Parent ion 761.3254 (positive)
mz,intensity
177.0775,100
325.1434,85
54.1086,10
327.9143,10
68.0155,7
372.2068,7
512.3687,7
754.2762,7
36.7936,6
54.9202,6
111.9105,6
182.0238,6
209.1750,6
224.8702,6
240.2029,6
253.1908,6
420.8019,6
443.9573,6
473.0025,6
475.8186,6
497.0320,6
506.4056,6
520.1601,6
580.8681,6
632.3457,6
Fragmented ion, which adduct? [2M+H]+. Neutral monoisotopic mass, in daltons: 380.1597. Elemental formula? C19H20N6O3. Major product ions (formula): 177.0775 C8H9N4O+. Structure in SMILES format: CCC(=O)Nc1ccc(C)c(NC(=O)c2cnn(-c3ccc(=O)[nH]n3)c2C)c1. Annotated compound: 5-methyl-N-(2-methyl-5-propanamidophenyl)-1-(6-oxo-1,6-dihydropyridazin-3-yl)-1H-pyrazole-4-carboxamide. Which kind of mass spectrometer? Bruker timsTOF Pro 2. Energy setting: 60 eV. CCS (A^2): 282.3.
